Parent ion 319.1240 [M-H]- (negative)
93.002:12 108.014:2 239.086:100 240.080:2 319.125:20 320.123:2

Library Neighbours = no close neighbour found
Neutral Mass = 320.1307
Candidate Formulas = C16H26Cl2O2 (+0.9 ppm), C15H20N4O2S (+1.8 ppm), C14H25ClN2O2S (-3.9 ppm), C9H22F2N4O4S (-5.3 ppm); 47 CHNOPSFCl formulas within 10 ppm
Formula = C15H20N4O2S
Precursor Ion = C15H19N4O2S-
Fragments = 239.086 C11H15N2O2S-; 93.002 C2H5O2S-
Rdbe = 8
Smiles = CCS(=O)(=O)N1CCc2c(cccc2NCc2ncc[nH]2)C1
Name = 2-(ethanesulfonyl)-N-[(1H-imidazol-2-yl)methyl]-1,2,3,4-tetrahydroisoquinolin-5-amine
Instrument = Bruker timsTOF Pro 2
Collision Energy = 20 eV
Ccs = 179.6
